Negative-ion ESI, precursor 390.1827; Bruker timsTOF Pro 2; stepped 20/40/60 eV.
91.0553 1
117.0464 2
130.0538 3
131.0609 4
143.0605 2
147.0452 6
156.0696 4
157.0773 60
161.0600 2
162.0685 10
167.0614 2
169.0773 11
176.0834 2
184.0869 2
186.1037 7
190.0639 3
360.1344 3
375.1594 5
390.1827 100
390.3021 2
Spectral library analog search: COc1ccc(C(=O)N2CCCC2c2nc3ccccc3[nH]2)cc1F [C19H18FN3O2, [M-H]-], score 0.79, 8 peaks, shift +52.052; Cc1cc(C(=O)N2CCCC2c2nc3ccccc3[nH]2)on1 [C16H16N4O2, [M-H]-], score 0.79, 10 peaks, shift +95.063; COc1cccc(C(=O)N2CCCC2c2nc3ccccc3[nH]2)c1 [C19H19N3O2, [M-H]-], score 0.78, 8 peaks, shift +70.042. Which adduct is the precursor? [M-H]-. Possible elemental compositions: C23H25N3O3 (+1.0 ppm), C20H26FN3O4 (-1.9 ppm), C15H30ClN7OS (-5.4 ppm), C23H28ClF2N (+5.5 ppm), C17H33ClF3NOS (-6.1 ppm); 78 CHNOPSFCl formulas within 10 ppm. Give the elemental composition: C23H25N3O3. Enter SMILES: CC=Cc1cc(C(=O)N2CCCC2c2nc3ccccc3[nH]2)cc(OC)c1OC.
